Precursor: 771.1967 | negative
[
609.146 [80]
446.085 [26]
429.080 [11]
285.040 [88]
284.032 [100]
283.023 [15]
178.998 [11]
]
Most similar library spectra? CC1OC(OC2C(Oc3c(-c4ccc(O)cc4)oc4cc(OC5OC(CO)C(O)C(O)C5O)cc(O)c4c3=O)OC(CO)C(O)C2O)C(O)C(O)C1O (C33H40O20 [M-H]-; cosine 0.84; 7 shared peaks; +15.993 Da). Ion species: [M-H]-. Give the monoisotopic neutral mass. 772.2062. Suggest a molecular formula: C33H40O21. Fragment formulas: 609.146 C27H29O16-; 285.040 C15H9O6-; 284.032 C15H8O6-. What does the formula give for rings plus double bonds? 14. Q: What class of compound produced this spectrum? Flavonoids. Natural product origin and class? Shikimates and Phenylpropanoids > Flavonoids. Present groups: phenol, alcohol, glycoside, benzene ring. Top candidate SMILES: O=c1c(OC2OC(CO)C(O)C(O)C2OC2OC(CO)C(O)C(O)C2O)c(-c2ccc(O)cc2)oc2cc(OC3OC(CO)C(O)C(O)C3O)cc(O)c12. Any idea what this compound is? Kaempferol 3-sophoroside-7-glucoside. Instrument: Orbitrap ID-X. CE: NCE 30.
